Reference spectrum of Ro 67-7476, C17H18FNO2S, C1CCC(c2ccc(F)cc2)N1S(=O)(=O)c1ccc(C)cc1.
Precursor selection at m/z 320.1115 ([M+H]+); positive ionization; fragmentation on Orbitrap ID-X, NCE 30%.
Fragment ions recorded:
abundant (30-100%): 149.0762
less abundant (5-30%): 109.0447; 155.0162
low abundance (0-5%): 109.0646; 129.0698
